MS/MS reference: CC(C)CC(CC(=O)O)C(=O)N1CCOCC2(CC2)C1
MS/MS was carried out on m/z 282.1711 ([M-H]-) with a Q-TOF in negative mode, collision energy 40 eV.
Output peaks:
210.1498	43
155.0714	627
154.1241	100
129.0923	926
127.1132	95
111.0816	1000
109.0665	82
108.0823	45
98.0011	990
96.0817	101
83.0861	83
69.0343	134
CCS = 170.2
